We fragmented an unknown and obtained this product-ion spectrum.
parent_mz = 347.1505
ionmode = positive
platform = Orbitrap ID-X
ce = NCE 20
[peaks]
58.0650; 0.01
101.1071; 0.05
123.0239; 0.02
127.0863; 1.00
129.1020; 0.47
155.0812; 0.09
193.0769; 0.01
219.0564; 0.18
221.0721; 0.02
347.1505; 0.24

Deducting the [M+H]+ adduct from the precursor gives 347.1505 - 1.0073 = 346.1432 Da.
Elemental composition C17H19FN4O3 (-2.6 ppm, RDBE 10), picked from 37 formulas within 5 ppm.
Reading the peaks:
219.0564 C11H8FN2O2+, loss of C6H12N2O
155.0812 C7H11N2O2+, loss of C10H9FN2O
129.1020 C6H13N2O+, loss of C11H7FN2O2
127.0863 C6H11N2O+, loss of C11H9FN2O2
101.1071 C5H13N2+, loss of C12H7FN2O3
Substructure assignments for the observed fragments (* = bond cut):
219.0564 *C(=O)Nc1noc(-c2ccccc2F)c1C
155.0812 *C(=O)N1CC(=O)N(C)C(C)C1
129.1020 *N1CC(=O)N(C)C(C)C1
127.0863 *N1CC(=O)N(C)C(C)C1
Verdict: Cc1c(NC(=O)N2CC(=O)N(C)C(C)C2)noc1-c1ccccc1F (formula C17H19FN4O3).
